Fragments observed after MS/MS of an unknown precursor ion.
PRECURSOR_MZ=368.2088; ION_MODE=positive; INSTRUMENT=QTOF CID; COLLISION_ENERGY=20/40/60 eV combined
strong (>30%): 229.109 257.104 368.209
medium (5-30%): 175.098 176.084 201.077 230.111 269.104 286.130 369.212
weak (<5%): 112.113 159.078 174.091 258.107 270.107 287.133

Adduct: [M+H]+
Formula: C20H25N5O2
Smiles: Cn1cnnc1-c1ccc(NC(=O)C2CC(=O)N(C3CCCCC3)C2)cc1
